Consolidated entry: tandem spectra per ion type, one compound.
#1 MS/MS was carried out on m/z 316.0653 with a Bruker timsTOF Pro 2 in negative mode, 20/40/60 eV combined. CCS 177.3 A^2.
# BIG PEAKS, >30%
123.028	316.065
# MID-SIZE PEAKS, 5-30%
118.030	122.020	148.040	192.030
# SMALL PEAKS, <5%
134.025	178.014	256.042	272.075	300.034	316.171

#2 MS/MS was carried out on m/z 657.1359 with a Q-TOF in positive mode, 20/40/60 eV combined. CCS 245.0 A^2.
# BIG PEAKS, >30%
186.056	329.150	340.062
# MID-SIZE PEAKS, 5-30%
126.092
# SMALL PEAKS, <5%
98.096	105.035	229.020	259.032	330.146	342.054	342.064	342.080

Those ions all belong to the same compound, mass 317.0726 from 316.0653 as [M-H]-; 317.0733 from 657.1359 as [2M+Na]+.
1. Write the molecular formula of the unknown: C16H15NO4S
2. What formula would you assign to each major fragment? from the [2M+Na]+ precursor, 340.062 C16H15NNaO4S+, 105.035 C7H5O+
3. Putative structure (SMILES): c1(C2CC2)ccsc1C(=O)Nc1ccc(C(=O)O)c(OC)c1
